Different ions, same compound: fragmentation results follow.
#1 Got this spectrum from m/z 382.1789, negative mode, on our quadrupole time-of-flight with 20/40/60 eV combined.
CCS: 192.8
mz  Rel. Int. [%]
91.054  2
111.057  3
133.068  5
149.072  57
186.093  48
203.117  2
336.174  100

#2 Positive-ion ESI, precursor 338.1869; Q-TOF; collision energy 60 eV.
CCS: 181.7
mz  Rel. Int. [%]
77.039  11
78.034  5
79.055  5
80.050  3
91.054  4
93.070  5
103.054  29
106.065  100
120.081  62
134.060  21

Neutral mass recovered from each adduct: 337.1807 from 382.1789 as [M+HCOO]-; 337.1796 from 338.1869 as [M+H]+.
formula: C20H23N3O2
fragments: from the [M+H]+ precursor, 134.060 C8H8NO+; 120.081 C8H10N+; 106.065 C7H8N+; 103.054 C8H7+; 77.039 C6H5+
smiles: c1ccccc1CC(NC(=O)CCc1ccncc1)C(=O)NC1CC1
